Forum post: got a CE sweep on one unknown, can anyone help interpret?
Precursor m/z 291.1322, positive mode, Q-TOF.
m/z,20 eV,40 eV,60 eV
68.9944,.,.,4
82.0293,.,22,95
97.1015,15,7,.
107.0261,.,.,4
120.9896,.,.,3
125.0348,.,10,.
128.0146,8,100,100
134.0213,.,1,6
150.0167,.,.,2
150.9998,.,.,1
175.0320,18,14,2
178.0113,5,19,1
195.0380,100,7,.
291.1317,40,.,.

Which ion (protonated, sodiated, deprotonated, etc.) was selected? [M+H]+. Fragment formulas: 195.0380 C6H6F3N2O2+, 178.0113 C6H3F3NO2+, 175.0320 C6H5F2N2O2+, 125.0348 C5H5N2O2+, 97.1015 C7H13+, 82.0293 C4H4NO+. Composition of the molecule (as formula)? C13H17F3N2O2. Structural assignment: Cc1noc(C(F)(F)F)c1C(=O)NC1CCC(C)CC1.
